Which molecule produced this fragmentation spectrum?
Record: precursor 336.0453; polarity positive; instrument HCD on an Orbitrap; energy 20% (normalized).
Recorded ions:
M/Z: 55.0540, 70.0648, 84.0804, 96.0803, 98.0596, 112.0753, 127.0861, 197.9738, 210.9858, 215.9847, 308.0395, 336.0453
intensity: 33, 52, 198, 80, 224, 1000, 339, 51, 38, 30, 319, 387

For [M+H]+ the neutral molecule weighs 336.0453 - 1.0073 = 335.0380.
Allowing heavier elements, C13H14BrN5O fits at -0.4 ppm (RDBE 9).
Annotated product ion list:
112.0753 C6H10NO+, loss of C7H5BrN4
98.0596 C5H8NO+, loss of C8H7BrN4
96.0803 C6H10N+, loss of C7H5BrN4O
84.0804 C5H10N+, loss of C8H5BrN4O
70.0648 C4H8N+, loss of C9H7BrN4O; pyrrolinium (proline/pyrrolidine immonium)
55.0540 C4H7+, loss of C9H8BrN5O
Assign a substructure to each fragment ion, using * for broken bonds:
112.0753 *CC(=O)N1CCCC1
98.0596 *C(=O)N1CCCC1
70.0648 *N1CCCC1
55.0540 *CCCC*
We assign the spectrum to 5-(4-bromophenyl)-2-[2-oxo-2-(1-pyrrolidinyl)ethyl]-2H-tetraazole, formula C13H14BrN5O, SMILES O=C(Cn1nnc(-c2ccc(Br)cc2)n1)N1CCCC1.
